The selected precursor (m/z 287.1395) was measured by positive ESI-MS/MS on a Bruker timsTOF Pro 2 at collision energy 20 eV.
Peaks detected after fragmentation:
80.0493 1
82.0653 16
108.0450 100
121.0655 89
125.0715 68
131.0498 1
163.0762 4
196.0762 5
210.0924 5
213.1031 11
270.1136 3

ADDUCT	[M+H]+
FORMULA	C16H18N2O3
PRECURSOR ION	C16H19N2O3+
FRAGMENTS	213.1031 C13H13N2O+; 210.0924 C14H12NO+; 196.0762 C13H10NO+; 163.0762 C10H11O2+; 125.0715 C6H9N2O+; 121.0655 C8H9O+; 108.0450 C6H6NO+; 82.0653 C5H8N+
RDBE	9
SMILES	COC(=O)CC(NC(=O)c1cccn1C)c1ccccc1
